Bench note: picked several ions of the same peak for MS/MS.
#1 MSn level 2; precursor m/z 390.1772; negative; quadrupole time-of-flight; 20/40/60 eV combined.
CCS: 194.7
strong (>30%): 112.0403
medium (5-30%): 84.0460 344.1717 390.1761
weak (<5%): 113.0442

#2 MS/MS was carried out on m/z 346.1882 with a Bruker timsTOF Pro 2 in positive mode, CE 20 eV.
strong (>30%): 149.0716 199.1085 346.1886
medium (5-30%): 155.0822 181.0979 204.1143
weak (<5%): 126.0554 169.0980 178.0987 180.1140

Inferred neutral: 345.1790 from 390.1772 as [M+HCOO]-; 345.1809 from 346.1882 as [M+H]+
1. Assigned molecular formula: C17H23N5O3
2. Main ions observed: from the [M+H]+ precursor, 204.1143 C11H14N3O+; 181.0979 C9H13N2O2+; 169.0980 C8H13N2O2+; 155.0822 C7H11N2O2+; 149.0716 C8H9N2O+
3. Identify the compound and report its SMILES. C1(=O)CC(C(=O)NC)CN1C1CN(C(=O)c2cnn(CC3CC3)c2)C1
